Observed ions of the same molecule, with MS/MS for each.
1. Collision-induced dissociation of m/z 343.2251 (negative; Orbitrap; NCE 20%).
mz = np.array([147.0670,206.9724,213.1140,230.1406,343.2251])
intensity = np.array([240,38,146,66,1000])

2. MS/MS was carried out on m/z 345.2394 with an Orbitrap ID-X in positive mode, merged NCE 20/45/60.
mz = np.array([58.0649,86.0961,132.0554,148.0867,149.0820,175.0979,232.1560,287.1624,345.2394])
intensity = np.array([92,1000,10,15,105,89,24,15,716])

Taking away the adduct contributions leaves 344.2324 from 343.2251 as [M-H]-, 344.2321 from 345.2394 as [M+H]+.
formula: C18H28N6O
fragments: from the [M+H]+ precursor, 175.0979 C9H11N4+; 149.0820 C7H9N4+; 86.0961 C5H12N+; 58.0649 C3H8N+
smiles: CCN(CC)CC(=O)NCC1CC(Nc2ncnc3cc(C)[nH]c23)C1
name: 2-(diethylamino)-N-{[3-({6-methyl-5H-pyrrolo[3,2-d]pyrimidin-4-yl}amino)cyclobutyl]methyl}acetamide
